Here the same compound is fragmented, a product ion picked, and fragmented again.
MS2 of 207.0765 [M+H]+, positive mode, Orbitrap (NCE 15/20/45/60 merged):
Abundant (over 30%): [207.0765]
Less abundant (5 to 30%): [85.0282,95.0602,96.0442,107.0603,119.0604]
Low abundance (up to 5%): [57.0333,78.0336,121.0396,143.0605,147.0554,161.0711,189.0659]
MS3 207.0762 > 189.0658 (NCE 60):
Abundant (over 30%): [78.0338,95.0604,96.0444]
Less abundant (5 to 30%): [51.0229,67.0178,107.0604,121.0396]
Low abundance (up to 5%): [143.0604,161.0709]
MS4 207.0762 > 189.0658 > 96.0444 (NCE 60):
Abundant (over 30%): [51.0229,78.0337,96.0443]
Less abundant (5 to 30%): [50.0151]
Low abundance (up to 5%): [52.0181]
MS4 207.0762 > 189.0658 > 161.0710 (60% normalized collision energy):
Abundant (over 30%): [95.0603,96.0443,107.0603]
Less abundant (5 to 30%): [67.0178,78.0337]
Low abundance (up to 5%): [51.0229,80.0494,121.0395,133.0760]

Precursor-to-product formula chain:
C10H11N2O3+ -(H2O)-> C10H9N2O2+ -(C5H3NO)-> C5H6NO+
C10H11N2O3+ -(H2O)-> C10H9N2O2+ -(CO)-> C9H9N2O+
1. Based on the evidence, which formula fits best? C10H10N2O3
2. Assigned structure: CC1(C(=O)O)CC(=O)N=C2C=CC=CN21
